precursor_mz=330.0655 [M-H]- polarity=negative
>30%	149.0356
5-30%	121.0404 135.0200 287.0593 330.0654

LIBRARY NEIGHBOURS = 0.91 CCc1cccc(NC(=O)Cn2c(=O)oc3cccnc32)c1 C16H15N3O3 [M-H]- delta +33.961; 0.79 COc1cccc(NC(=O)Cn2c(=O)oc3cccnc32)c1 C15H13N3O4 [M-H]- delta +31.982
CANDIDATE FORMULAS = C13H17NO7S (+0.6 ppm), C16H14ClN3O3 (+1.2 ppm), C22H9N3O (-5.4 ppm); 75 CHNOPSFCl formulas within 10 ppm
FORMULA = C16H14ClN3O3
FRAGMENTS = 149.0356 C7H5N2O2-, 135.0200 C6H3N2O2-, 121.0404 C6H5N2O-
SMILES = Cc1cc(C)c(NC(=O)Cn2c(=O)oc3cccnc32)c(Cl)c1
INSTRUMENT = Bruker timsTOF Pro 2
COLLISION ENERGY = 20 eV
CCS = 176.6
